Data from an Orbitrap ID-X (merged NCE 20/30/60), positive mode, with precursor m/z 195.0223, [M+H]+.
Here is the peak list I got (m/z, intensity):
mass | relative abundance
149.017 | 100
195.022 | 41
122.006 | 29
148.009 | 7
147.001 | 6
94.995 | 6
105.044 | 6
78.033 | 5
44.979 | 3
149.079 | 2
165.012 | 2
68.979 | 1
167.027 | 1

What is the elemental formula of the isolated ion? C8H7N2O2S+. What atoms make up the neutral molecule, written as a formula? C8H6N2O2S. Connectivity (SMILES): Cc1csc2c(C(=O)O)ncnc12.
